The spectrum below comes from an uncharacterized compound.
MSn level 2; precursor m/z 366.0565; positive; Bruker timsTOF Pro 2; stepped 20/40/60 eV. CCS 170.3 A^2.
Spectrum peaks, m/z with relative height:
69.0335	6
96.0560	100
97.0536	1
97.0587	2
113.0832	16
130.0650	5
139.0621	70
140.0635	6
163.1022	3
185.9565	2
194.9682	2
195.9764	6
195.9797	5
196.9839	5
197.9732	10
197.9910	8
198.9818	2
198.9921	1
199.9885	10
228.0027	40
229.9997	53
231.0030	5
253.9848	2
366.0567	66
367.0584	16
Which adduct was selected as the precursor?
[M+H]+
What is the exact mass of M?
365.0487
Report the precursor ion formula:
C14H17BrN5O2+
Peak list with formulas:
228.0027 C9H11BrNO+, 197.9910 C8H9BrN+, 139.0621 C5H7N4O+, 113.0832 C4H9N4+, 96.0560 C4H6N3+
Interpret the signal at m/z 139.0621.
C5H7N4O+
Loss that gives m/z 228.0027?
C5H6N4O
Formula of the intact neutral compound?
C14H16BrN5O2
RDB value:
9
Anyone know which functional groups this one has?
amide, pyridine, aryl bromide
Top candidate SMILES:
O=C(NCCc1ncn[nH]1)C1CCOC1c1cncc(Br)c1
